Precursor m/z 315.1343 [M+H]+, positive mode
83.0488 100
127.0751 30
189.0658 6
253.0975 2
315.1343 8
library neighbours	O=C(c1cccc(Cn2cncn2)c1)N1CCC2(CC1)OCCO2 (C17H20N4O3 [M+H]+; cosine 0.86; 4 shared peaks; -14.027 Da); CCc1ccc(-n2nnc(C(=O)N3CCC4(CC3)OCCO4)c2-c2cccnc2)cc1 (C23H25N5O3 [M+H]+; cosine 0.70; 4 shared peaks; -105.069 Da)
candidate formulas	C17H18N2O4 (+1.2 ppm), C11H24Cl2N4O2 (-1.9 ppm), C14H22ClF3O2 (+3.1 ppm), C15H23O5P (-4.1 ppm), C16H23ClO4 (-4.7 ppm); 22 CHNOPSFCl formulas within 5 ppm
formula	C17H18N2O4
smiles	O=C(c1cc(-c2ccccc2)on1)N1CCC2(CC1)OCCO2
instrument	Orbitrap ID-X
collision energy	NCE 20%
